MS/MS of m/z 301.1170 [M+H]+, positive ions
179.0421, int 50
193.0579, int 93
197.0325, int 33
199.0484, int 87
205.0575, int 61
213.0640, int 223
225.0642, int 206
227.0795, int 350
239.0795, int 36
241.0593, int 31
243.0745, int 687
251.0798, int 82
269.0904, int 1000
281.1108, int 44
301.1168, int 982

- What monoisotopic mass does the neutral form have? 300.1086
- Elemental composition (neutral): C14H15F3N2O2
- Proposed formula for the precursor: C14H16F3N2O2+
- Assign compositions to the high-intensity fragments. 269.0904 C13H12F3N2O+; 243.0745 C11H10F3N2O+; 227.0795 C11H10F3N2+; 225.0642 C11H8F3N2+; 213.0640 C10H8F3N2+
- SMILES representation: COCC1CN(c2cc(C#N)ccc2C(F)(F)F)CCO1
- Name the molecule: 3-[2-(methoxymethyl)morpholin-4-yl]-4-(trifluoromethyl)benzonitrile
- Instrument: Bruker timsTOF Pro 2
- CE: 20 eV
- CCS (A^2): 163.8
